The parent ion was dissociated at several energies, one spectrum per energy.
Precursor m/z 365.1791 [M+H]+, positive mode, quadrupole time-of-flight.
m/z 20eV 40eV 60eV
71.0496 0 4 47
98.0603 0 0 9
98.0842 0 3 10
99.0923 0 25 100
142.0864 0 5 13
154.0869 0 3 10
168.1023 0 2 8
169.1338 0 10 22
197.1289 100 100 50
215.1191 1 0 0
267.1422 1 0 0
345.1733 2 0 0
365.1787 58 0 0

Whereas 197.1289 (C10H17N2O2+) is the most intense fragment under gentle conditions, 99.0923 (C5H11N2+) prevails under harsh ones.
fragments: 197.1289 C10H17N2O2+, 169.1338 C9H17N2O+, 154.0869 C8H12NO2+, 142.0864 C7H12NO2+, 99.0923 C5H11N2+, 71.0496 C4H7O+
formula: C18H22F2N4O2
name: 1-(difluoromethyl)-2-{[4-(oxolane-2-carbonyl)piperazin-1-yl]methyl}-1H-1,3-benzodiazole
smiles: O=C(C1CCCO1)N1CCN(Cc2nc3ccccc3n2C(F)F)CC1
